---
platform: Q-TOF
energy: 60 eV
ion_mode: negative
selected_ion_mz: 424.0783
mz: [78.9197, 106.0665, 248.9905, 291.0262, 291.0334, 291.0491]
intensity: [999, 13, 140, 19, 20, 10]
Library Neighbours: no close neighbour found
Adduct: [M-H]-
Formula: C20H20BrN5O
Fragments: 78.9197 Br-
Smiles: Cc1ccccc1NC(=O)N1CCn2c(Cc3cccc(Br)c3)nnc2C1
